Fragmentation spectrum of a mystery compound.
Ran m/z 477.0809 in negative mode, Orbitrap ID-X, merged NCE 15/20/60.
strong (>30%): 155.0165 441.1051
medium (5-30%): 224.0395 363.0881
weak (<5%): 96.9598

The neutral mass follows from [M+Cl]- as 477.0809 - 34.9694 = 442.1115 Da.
160 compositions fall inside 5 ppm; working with C21H19FN4O4S (+0.9 ppm; RDBE 14).
Annotated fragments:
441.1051 C21H18FN4O4S-, loss of hydrogen chloride (ClH)
96.9598 HO4S-, loss of C21H18ClFN4
The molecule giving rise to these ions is CC1(c2ccc(S(C)(=O)=O)cc2)NC(=O)N(Cc2ccn(-c3ccccc3F)n2)C1=O (C21H19FN4O4S).
